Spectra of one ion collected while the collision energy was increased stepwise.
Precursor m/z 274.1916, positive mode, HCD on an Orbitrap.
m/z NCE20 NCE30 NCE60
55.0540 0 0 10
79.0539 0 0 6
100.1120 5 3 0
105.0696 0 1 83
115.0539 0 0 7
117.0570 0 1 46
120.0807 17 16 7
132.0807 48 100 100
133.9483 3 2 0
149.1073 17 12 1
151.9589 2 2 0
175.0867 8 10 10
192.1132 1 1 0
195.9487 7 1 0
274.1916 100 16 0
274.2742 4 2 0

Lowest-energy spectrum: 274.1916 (C16H24N3O+) on top. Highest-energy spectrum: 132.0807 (C9H10N+) on top.
- What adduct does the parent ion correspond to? [M+H]+
- Assign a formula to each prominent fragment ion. 175.0867 C10H11N2O+, 149.1073 C9H13N2+, 132.0807 C9H10N+, 120.0807 C8H10N+, 117.0570 C8H7N+, 105.0696 C8H9+, 55.0540 C4H7+
- Which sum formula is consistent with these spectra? C16H23N3O
- Enter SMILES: O=C(NCc1ccc2c(c1)CNC2)NC1CCCCC1
